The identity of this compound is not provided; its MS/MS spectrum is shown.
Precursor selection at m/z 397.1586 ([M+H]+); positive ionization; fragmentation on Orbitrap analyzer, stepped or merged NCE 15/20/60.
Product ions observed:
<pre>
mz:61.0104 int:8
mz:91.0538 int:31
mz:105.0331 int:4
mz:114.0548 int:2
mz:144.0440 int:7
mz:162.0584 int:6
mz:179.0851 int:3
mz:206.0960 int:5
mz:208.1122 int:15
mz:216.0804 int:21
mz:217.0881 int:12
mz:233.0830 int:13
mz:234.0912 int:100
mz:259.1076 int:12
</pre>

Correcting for [M+H]+, the parent compound comes out at 397.1586 - 1.0073 = 396.1513 Da.
A 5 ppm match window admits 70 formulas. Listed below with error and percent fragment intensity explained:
C20H18F2N6O +0.8 ppm, 91%
C13H26FN6O3PS +1.1 ppm, 92%
C22H24N2O3S +1.4 ppm, 100%
C12H22F2N8O3S +2.4 ppm, 87%
C20H29O4PS -2.8 ppm, 91%
Best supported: C22H24N2O3S, mass error +1.4 ppm, RDBE 12.
Consistent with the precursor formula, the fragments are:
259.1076 C14H15N2O3+, loss of C8H10S
234.0912 C16H12NO+, loss of C6H13NO2S
233.0830 C16H11NO+, loss of C6H14NO2S
216.0804 C16H10N+, loss of C6H15NO3S
208.1122 C15H14N+, loss of C7H11NO3S
162.0584 C6H12NO2S+, loss of C16H13NO
144.0440 C9H6NO+, loss of C13H19NO2S
91.0538 C7H7+, loss of C15H18N2O3S; benzyl/tropylium
61.0104 C2H5S+, loss of C20H20N2O3
Formula C22H24N2O3S - structure COC(=O)C(CCSC)NC(=O)c1cc2ccccc2n1Cc1ccccc1.
